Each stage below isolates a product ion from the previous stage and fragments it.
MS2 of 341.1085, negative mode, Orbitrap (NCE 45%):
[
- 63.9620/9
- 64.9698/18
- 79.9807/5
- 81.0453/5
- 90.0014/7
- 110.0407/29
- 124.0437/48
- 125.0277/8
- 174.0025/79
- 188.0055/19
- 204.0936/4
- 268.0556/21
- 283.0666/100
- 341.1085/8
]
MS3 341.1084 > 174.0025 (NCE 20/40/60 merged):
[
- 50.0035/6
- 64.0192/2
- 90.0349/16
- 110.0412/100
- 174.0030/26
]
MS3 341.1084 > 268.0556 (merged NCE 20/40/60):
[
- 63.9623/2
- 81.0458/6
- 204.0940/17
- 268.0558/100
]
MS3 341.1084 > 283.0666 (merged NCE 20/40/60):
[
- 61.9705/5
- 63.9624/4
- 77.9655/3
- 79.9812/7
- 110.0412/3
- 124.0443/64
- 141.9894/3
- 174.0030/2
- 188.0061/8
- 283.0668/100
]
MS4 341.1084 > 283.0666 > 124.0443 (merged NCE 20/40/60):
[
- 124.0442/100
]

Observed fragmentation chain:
C14H18FN4O3S- -(C5H14FN3O2)-> C9H4NOS-
C14H18FN4O3S- -(C3H7NO)-> C11H11FN3O2S-
C14H18FN4O3S- -(C3H6O)-> C11H12FN4O2S- -(C8H2FN3)-> C3H10NO2S-
ADDUCT: [M-H]-
FORMULA: C14H19FN4O3S
SMILES: CC(CO)NS(=O)(=O)c1cc(F)ccc1NCc1ccn(C)n1
